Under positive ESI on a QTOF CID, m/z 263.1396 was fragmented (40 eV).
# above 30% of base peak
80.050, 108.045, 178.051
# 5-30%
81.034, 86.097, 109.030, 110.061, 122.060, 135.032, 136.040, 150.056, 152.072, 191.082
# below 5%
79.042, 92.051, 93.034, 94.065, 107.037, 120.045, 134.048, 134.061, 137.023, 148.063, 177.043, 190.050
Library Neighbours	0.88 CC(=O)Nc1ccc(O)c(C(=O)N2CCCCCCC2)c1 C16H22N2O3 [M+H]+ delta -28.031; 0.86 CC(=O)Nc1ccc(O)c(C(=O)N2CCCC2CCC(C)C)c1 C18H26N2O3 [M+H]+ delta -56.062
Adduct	[M+H]+
Candidate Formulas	C7H18N8OS (-0.4 ppm), C11H19FN2O4 (-2.1 ppm), C14H18N2O3 (+2.2 ppm), C12H20F2N2S (+3.0 ppm), C9H18F4N2O2 (+7.2 ppm); 13 CHNOPSFCl formulas within 10 ppm
Formula	C14H18N2O3
Fragments	178.051 C9H8NO3+, 150.056 C8H8NO2+, 136.040 C7H6NO2+, 122.060 C7H8NO+, 110.061 C6H8NO+, 108.045 C6H6NO+, 86.097 C5H12N+, 80.050 C5H6N+
Smiles	CC(=O)Nc1ccc(O)c(C(=O)N(C)CC2CC2)c1
